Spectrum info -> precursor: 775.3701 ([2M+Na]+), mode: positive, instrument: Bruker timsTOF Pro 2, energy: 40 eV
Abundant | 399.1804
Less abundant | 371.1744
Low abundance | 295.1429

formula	C22H24N4O2
name	3-(4-oxo-3,4-dihydro-1,2,3-benzotriazin-3-yl)-N-[1-(5,6,7,8-tetrahydronaphthalen-2-yl)ethyl]propanamide
smiles	c1c(C(C)NC(=O)CCn2nnc3ccccc3c2=O)ccc2c1CCCC2
